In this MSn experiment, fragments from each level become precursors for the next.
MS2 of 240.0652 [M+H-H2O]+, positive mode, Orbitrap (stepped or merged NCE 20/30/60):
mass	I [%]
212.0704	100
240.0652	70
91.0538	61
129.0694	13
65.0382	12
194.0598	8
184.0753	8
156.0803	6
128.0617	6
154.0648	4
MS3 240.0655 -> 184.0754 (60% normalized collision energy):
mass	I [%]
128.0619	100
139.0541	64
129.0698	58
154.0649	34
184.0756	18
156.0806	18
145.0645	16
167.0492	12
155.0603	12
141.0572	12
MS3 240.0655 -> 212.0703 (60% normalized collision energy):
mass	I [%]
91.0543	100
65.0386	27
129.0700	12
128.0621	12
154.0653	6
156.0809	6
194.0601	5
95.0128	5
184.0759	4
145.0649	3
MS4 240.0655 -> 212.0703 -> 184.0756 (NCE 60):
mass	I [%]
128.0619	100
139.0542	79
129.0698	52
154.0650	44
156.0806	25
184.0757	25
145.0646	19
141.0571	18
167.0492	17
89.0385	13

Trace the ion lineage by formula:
C14H10NO3+ -(C2O2)-> C12H10NO+
C14H10NO3+ -(CO)-> C13H10NO2+ -(CO)-> C12H10NO+
Question: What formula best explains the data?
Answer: C14H11NO4
Question: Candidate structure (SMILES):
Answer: O=C(O)c1occc1CN1C(=O)Cc2ccccc21
